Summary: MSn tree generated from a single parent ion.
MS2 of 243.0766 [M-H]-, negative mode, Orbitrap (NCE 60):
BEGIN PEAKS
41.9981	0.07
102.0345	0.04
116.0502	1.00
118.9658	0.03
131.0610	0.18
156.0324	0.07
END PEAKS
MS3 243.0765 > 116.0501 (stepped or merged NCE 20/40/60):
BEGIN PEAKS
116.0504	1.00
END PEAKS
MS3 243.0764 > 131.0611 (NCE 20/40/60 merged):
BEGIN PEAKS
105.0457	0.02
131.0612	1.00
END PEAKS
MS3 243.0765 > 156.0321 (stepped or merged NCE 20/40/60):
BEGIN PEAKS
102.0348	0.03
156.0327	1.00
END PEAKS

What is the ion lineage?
C13H11N2O3- -(C5H5NO3)-> C8H6N-
C13H11N2O3- -(C5H4O3)-> C8H7N2-
C13H11N2O3- -(C4H7O2)-> C9H4N2O-
{"formula": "C13H12N2O3", "smiles": "N#Cc1cccc(CN2C(=O)CCC2C(=O)O)c1"}
